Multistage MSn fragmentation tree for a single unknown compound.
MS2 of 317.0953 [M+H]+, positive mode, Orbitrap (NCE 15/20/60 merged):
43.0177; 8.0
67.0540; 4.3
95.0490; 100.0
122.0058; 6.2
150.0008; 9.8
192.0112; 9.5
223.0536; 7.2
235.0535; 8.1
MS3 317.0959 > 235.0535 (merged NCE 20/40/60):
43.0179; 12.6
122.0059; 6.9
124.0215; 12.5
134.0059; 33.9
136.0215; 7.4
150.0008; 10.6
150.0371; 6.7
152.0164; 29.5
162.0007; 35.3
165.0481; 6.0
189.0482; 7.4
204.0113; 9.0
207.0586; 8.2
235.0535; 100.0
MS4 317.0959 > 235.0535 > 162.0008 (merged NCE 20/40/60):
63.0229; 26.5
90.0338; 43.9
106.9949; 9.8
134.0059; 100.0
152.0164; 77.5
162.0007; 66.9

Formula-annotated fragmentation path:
C16H17N2O3S+ -(C5H6O)-> C11H11N2O2S+ -(C3H7NO)-> C8H4NOS+
Formula	C16H16N2O3S
Smiles	Cc1ccc(CN(C)C(=O)c2c(-c3cccs3)noc2C)o1
